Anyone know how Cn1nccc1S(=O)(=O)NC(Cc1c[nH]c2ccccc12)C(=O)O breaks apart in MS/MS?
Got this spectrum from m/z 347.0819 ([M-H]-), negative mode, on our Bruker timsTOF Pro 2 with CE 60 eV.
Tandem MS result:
major (above 30% of base peak) | 77.965 [NO2S-],81.045 [C4H5N2-],160.018 [C4H6N3O2S-]
moderate (5-30%) | 142.066 [C10H8N-],145.008 [C4H5N2O2S-]
minor (below 5%) | 96.056,116.050 [C8H6N-]
Ion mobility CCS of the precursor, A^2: 173.9
